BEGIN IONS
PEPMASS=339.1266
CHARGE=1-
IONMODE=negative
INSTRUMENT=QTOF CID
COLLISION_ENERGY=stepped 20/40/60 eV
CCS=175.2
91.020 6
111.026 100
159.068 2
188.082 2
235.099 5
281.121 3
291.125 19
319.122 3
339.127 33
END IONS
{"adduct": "[M-H]-", "formula": "C18H17FN4O2", "fragments": "291.125 C17H15N4O-; 281.121 C16H14FN4-; 111.026 C6H4FO-", "name": "N-[2-(4-ethyl-4H-1,2,4-triazol-3-yl)phenyl]-2-(2-fluorophenoxy)acetamide", "smiles": "CCn1cnnc1-c1ccccc1NC(=O)COc1ccccc1F"}
